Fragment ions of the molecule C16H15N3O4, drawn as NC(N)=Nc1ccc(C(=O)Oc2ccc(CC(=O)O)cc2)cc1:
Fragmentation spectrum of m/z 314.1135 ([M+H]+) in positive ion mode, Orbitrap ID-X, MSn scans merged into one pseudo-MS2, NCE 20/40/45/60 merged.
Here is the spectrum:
145.0397: 100 C8H5N2O+; 90.0338: 92; 120.0444: 56; 63.0229: 41 C5H3+; 65.0386: 38 C5H5+; 314.1138: 37 C16H16N3O4+; 92.0495: 24; 64.0182: 20; 117.0447: 10 C7H5N2+; 135.0791: 9 C7H9N3+; 118.0525: 7 C7H6N2+; 135.0553: 7 C7H7N2O+; 108.0444: 6; 76.0307: 4 C6H4+; 162.0663: 3 C8H8N3O+; 50.0151: 3; 110.0600: 3; 81.0335: 3; 62.0151: 3 C5H2+; 79.0541: 2 C6H7+
